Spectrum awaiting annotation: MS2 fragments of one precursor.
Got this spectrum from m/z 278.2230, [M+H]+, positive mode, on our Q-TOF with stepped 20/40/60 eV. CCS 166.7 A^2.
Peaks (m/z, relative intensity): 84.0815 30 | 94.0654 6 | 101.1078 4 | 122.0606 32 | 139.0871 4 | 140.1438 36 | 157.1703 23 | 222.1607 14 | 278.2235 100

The [M+H]+ assignment implies a neutral mass of 278.2230 - 1.0073 = 277.2157 Da.
Q: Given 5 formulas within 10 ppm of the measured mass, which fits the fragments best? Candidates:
C16H27N3O +1.1 ppm, 80%
C13H28FN3O2 -3.0 ppm, 43%
C14H32NO2P -4.8 ppm, 24%
C15H32ClNO -5.5 ppm, 0%
C9H24FN9 +6.7 ppm, 43%
Record: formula C16H27N3O; mass accuracy +1.1 ppm; RDBE 5; chosen by fragment support.
Product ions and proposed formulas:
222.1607 C12H20N3O+, loss of butene (C4H8)
157.1703 C9H21N2+, loss of C7H7NO
140.1438 C9H18N+, loss of C7H10N2O
122.0606 C7H8NO+, loss of C9H20N2
101.1078 C5H13N2+, loss of C11H15NO
94.0654 C6H8N+, loss of C10H20N2O
84.0815 C5H10N+, loss of C11H18N2O; tetrahydropyridinium (piperidine type)
Explained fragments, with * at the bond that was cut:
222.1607 *N1CCC(NCc2nc(C)ccc2O)CC1
157.1703 *NC1CCN(C(C)(C)C)CC1
140.1438 *C1CCN(C(C)(C)C)CC1
122.0606 *Cc1nc(C)ccc1O
Answer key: 2-{[(1-tert-butylpiperidin-4-yl)amino]methyl}-6-methylpyridin-3-ol (C16H27N3O); SMILES Cc1ccc(O)c(CNC2CCN(C(C)(C)C)CC2)n1
